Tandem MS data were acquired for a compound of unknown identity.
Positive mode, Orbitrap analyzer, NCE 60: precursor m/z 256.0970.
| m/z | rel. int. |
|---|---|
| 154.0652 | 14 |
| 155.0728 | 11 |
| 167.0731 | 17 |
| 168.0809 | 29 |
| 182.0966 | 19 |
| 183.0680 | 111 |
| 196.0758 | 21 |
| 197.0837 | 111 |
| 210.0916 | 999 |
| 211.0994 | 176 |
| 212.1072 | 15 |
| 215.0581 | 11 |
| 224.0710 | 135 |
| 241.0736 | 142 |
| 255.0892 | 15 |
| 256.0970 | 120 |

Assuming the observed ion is [M+H]+, M is 256.0970 - 1.0073 = 255.0897 Da.
Mass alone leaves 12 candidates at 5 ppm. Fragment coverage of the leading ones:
C6H15FN5O3P +0.3 ppm, 99%
C7H15ClFN5O2 -0.4 ppm, 89%
C15H13NO3 +0.7 ppm, 100%
Tie-break: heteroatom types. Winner C15H13NO3 (+0.7 ppm, RDBE 10); runner-up C6H15FN5O3P needs more element kinds.
Candidate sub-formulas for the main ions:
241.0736 C14H11NO3+, loss of a methyl radical (CH3)
224.0710 C14H10NO2+, loss of CH4O
211.0994 C14H13NO+, loss of CHO2
210.0916 C14H12NO+, loss of formic acid (or H2O + CO) (CH2O2)
197.0837 C13H11NO+, loss of C2H3O2
183.0680 C12H9NO+, loss of C3H5O2
Classification: Benzopyrans / 1-benzopyrans
Answer: pranoprofen; C15H13NO3; CC(C(=O)O)c1ccc2c(c1)Cc1cccnc1O2
